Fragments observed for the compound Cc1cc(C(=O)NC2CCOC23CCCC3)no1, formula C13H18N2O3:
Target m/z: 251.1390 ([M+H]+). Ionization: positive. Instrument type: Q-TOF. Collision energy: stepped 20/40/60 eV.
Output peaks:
77.0393; 257
79.0548; 1000
81.0705; 354
91.0549; 224
107.0863; 727
110.0244; 775
125.0966; 253
127.0509; 666
CCS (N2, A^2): 155.5
